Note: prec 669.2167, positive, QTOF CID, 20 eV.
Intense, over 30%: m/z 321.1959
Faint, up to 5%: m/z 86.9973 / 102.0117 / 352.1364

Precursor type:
[2M+Na]+
Which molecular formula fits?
C17H16F3NO2
Deduced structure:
c1cccc(C(=O)NCc2ccc(C(F)(F)F)cc2)c1OCC
